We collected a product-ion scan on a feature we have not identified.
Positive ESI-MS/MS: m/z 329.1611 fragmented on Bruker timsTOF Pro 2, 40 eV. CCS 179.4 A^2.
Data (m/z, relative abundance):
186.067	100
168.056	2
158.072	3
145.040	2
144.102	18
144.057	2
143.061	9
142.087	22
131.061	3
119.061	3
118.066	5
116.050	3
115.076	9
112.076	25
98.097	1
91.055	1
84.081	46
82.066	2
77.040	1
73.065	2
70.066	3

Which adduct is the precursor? [M+H]+. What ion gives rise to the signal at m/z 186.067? C10H8N3O+. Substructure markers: 84.081 = tetrahydropyridinium (piperidine type). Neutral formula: C17H20N4O3. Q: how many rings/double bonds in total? 10. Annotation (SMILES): COC(=O)C1CCCN(C(=O)Nc2ccn(-c3ccccc3)n2)C1.
